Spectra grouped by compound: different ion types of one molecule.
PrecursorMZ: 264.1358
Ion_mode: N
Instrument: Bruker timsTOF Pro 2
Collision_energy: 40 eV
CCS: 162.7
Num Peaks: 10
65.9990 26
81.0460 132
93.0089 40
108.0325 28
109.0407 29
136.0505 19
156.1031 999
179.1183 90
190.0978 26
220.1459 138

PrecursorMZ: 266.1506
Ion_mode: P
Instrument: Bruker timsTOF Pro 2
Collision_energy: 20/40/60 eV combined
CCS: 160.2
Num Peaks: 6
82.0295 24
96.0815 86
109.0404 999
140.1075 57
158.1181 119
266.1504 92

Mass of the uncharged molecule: 265.1431 from 264.1358 as [M-H]-, 265.1433 from 266.1506 as [M+H]+.
- Molecular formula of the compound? C13H19N3O3
- Which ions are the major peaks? from the [M-H]- precursor, 220.1459 C12H18N3O-; 156.1031 C8H14NO2-; 93.0089 C4HN2O-; 81.0460 C4H5N2-
- Top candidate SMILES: Cc1[nH]ncc1C(=O)N1CCCC(CCC(=O)O)C1
- Assigned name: 3-[1-(5-methyl-1H-pyrazole-4-carbonyl)piperidin-3-yl]propanoic acid
